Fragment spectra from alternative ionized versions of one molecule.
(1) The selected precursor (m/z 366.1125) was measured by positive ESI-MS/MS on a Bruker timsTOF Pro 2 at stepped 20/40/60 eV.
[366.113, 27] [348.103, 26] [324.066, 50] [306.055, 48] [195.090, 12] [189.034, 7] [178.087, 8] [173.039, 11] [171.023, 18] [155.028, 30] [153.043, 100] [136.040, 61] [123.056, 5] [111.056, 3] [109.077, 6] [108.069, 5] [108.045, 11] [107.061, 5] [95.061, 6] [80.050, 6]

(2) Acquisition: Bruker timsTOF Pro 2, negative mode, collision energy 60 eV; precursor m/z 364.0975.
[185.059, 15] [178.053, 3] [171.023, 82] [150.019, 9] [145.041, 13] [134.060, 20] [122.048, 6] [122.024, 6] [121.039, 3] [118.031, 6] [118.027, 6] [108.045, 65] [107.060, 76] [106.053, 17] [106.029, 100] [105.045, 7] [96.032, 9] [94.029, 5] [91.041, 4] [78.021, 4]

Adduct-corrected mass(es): 365.1052 from 366.1125 as [M+H]+, 365.1048 from 364.0975 as [M-H]-.
Question: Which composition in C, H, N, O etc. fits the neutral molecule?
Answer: C16H19N3O5S
Question: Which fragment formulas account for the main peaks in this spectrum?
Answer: from the [M+H]+ precursor, 348.103 C16H18N3O4S+; 324.066 C13H14N3O5S+; 306.055 C13H12N3O4S+; 155.028 C6H7N2OS+; 136.040 C7H6NO2+
Question: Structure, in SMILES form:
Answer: CC(C)Oc1ccc(C(=O)O)cc1NS(=O)(=O)c1cnc2n1CCC2
